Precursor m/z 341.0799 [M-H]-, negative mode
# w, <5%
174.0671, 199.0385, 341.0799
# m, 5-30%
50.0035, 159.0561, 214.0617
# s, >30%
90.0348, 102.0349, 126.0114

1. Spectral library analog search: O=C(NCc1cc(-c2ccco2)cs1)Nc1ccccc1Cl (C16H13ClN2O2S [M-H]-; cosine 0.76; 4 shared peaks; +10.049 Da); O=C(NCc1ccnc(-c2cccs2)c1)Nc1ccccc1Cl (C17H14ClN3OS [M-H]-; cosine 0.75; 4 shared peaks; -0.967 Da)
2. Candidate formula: C17H15ClN4O2
3. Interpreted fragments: 126.0114 C6H5ClN-; 102.0349 C7H4N-; 90.0348 C6H4N-
4. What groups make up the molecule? urea; benzene ring; aryl chloride
5. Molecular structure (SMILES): c1ccc(Cl)c(NC(=O)NCc2nn(C)c(=O)c3ccccc23)c1
6. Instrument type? Orbitrap ID-X, MSn scans merged into one pseudo-MS2
7. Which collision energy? stepped or merged NCE 15/20/30/40/60
